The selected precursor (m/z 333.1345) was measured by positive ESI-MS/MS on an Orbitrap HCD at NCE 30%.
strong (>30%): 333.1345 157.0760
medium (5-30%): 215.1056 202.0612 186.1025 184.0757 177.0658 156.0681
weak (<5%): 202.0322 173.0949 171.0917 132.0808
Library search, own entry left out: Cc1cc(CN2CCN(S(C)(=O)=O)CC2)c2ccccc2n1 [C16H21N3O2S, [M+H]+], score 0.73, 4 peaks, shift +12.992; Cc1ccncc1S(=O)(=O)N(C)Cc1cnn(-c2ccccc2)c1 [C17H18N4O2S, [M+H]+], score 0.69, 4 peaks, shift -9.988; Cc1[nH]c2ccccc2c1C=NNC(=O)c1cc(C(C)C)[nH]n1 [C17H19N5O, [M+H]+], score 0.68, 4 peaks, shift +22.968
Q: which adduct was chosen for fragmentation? [M+H]+
From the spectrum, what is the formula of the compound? C19H16N4O2
Exercise: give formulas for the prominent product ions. 202.0612 C10H8N3O2+; 186.1025 C11H12N3+; 177.0658 C9H9N2O2+; 173.0949 C10H11N3+; 157.0760 C10H9N2+; 156.0681 C10H8N2+; 132.0808 C9H10N+
Structure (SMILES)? Cn1cc(C=NNC(=O)COc2ccccc2C#N)c2ccccc21
State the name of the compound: 2-(2-cyanophenoxy)-N'-[(1-methyl-1H-indol-3-yl)methylene]acetohydrazide
